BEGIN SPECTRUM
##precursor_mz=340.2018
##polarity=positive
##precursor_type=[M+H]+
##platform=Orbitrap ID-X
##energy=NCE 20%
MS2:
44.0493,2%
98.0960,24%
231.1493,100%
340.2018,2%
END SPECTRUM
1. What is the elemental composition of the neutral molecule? C20H25N3O2
2. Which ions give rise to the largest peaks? 231.1493 C14H19N2O+; 98.0960 C6H12N+
3. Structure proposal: Cc1cccc(OCC2CCCN(C(=O)NCc3ccccc3)C2)n1
